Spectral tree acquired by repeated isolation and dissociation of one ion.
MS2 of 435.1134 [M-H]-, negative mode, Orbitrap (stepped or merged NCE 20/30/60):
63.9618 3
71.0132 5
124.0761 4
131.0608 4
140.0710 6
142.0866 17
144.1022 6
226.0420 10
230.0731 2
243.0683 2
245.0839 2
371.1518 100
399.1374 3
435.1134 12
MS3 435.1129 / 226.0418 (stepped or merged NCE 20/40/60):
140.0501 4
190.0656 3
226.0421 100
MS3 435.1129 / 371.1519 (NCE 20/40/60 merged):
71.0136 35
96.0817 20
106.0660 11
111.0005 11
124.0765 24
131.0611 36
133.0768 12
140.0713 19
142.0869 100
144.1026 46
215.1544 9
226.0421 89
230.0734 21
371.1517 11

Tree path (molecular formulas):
C21H24ClN2O4S-, minus C7H15NO4S gives C14H9ClN-
C21H24ClN2O4S-, minus O2S gives C21H24ClN2O2-
1. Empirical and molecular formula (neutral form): C21H25ClN2O4S
2. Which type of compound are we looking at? Fatty acids and conjugates
3. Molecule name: Tianeptine
4. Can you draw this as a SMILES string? CN1c2ccccc2C(NCCCCCCC(=O)O)c2ccc(Cl)cc2S1(=O)=O
